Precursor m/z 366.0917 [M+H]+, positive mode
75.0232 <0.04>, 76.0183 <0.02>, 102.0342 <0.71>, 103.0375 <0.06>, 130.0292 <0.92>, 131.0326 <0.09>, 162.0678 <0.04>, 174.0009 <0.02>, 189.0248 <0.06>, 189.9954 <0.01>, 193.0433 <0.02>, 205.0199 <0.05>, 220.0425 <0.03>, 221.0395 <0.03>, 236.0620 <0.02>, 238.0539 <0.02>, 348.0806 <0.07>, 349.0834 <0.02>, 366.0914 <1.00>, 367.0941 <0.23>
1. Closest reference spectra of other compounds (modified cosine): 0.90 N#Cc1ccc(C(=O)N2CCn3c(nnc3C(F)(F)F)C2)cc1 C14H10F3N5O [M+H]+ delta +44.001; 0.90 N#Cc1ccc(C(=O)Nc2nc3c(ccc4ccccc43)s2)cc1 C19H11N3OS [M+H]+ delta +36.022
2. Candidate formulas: C14H18F3N3OS2 (+0.2 ppm), C19H15N3O3S (+2.8 ppm), C14H22Cl2N3O2P (+4.8 ppm); 125 CHNOPSFCl formulas within 10 ppm
3. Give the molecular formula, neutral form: C19H15N3O3S
4. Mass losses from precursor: H2O (water) to 348.0806
5. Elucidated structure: COc1ccc(-c2csc(NC(=O)c3ccc(C#N)cc3)n2)cc1OC
6. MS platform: Bruker timsTOF Pro 2
7. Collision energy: stepped 20/40/60 eV
8. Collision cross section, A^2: 195.8
